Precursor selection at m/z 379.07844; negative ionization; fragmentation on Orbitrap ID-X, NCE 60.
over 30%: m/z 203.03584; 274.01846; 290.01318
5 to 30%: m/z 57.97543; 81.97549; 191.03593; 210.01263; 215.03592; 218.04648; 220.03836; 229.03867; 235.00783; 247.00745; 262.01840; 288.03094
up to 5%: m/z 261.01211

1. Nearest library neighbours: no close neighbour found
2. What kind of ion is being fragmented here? [M-H]-
3. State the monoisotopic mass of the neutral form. 380.0856
4. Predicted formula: C18H13FN6OS
5. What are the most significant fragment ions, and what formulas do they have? 274.01846 C14H4N5S-; 262.01840 C13H4N5S-; 247.00745 C13H3N4S-
6. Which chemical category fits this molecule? Thiophenes / Aminothiophenes
7. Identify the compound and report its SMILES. N#Cc1ccc(-c2c(-c3ncn[nH]3)sc(N3CCOCC3)c2C#N)c(F)c1
